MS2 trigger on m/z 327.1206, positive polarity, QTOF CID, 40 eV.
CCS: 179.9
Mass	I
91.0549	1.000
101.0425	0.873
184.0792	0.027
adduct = [M+H]+
formula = C15H22N2O2S2
precursor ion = C15H23N2O2S2+
fragments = 101.0425 C5H9S+, 91.0549 C7H7+
smiles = O=C(NCCS(=O)Cc1ccccc1)NC1CCCSC1
name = 3-(2-phenylmethanesulfinylethyl)-1-(thian-3-yl)urea
